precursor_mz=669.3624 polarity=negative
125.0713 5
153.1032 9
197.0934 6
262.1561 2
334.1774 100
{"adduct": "[2M-H]-", "neutral_mass": "335.1845", "formula": "C17H25N3O4", "precursor_ion": "C34H49N6O8-", "fragments": "334.1774 C17H24N3O4-; 197.0934 C9H13N2O3-; 153.1032 C8H13N2O-; 125.0713 C6H9N2O-", "smiles": "CCc1noc(CC)c1CNC(=O)C1CCC(C(=O)O)N1C1CC1", "instrument": "Bruker timsTOF Pro 2", "collision_energy": "stepped 20/40/60 eV", "ccs": "255.0"}
